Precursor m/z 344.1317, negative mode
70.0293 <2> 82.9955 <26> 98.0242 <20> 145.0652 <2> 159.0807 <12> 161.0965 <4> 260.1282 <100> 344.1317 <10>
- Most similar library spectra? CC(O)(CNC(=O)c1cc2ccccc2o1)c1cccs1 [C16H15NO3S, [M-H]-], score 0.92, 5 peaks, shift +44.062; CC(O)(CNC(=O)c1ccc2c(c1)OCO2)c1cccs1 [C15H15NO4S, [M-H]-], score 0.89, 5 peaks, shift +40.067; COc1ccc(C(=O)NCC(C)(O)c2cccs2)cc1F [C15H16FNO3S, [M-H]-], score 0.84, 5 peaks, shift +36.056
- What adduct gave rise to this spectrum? [M-H]-
- Possible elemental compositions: C12H17F6N5 (+0.5 ppm), C12H26ClFN3O3P (+1.6 ppm), C19H23NO3S (-2.6 ppm), C10H25FN5O3PS (-2.9 ppm), C12H29ClN3O2PS (-4.9 ppm); 31 CHNOPSFCl formulas within 5 ppm
- State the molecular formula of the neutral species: C19H23NO3S
- Peak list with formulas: 260.1282 C15H18NO3-, 161.0965 C11H13O-, 159.0807 C11H11O-, 98.0242 C4H4NO2-, 82.9955 C4H3S-
- rdbe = 9
- Any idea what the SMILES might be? CC(O)(CNC(=O)C1(c2ccccc2)CCOCC1)c1cccs1
- Instrument: Orbitrap ID-X
- CE: stepped or merged NCE 20/30/60
